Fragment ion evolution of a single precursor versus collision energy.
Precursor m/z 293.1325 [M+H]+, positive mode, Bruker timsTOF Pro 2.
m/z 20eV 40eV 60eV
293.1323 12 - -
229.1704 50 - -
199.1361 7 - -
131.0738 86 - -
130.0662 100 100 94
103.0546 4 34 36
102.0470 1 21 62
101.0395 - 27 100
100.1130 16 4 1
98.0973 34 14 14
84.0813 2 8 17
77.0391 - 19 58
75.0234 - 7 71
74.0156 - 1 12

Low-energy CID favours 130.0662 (C9H8N+), whereas high-energy CID favours 101.0395 (C8H5+).
- Assign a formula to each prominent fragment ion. 131.0738 C9H9N+; 130.0662 C9H8N+; 103.0546 C8H7+; 102.0470 C8H6+; 101.0395 C8H5+; 100.1130 C6H14N+; 98.0973 C6H12N+; 84.0813 C5H10N+
- Give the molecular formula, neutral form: C15H20N2O2S
- Can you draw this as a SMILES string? C#Cc1cccc(N(C)S(=O)(=O)N2CCCC(C)C2)c1
